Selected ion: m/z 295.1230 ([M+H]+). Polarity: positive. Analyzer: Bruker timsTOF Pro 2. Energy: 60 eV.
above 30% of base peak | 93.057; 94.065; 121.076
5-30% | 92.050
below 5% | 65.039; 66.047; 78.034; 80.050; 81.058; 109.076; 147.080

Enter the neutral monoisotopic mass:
294.1150
Precursor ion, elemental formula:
C13H19N4O2S+
Lost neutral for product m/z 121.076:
C6H10N2O2S
State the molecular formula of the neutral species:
C13H18N4O2S
RDBE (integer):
7
Predicted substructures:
aniline nitrogen; sulfonamide; pyridine; imidazole
Connectivity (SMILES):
CCn1cc(S(=O)(=O)N(C)c2cccc(C)n2)nc1C
